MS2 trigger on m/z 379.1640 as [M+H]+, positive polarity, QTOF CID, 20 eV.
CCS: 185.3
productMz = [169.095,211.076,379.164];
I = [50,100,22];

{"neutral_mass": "378.1555", "candidate_formulas": "C16H23N6O3P (-0.5 ppm), C20H21F3N2O2 (+3.2 ppm), C11H25ClF2N6O4 (-7.0 ppm), C18H29F2O2PS (-7.1 ppm), C9H28Cl2N10S (-7.7 ppm); 100 CHNOPSFCl formulas within 10 ppm", "formula": "C20H21F3N2O2", "fragments": "211.076 C14H11O2+, 169.095 C6H12F3N2+", "smiles": "O=C(c1cc(Cc2ccccc2)ccc1O)N1CCN(CC(F)(F)F)CC1"}
